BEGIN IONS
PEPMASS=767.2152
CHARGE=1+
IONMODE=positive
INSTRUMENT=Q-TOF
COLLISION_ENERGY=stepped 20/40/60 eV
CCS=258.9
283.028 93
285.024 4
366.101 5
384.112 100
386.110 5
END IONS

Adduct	[2M+H]+
Neutral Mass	383.1037
Formula	C20H18ClN3O3
Rdbe	13
Smiles	C1CN(C(=O)c2ccccc2-c2nc(-c3cccc(Cl)c3)no2)CC1(C)O
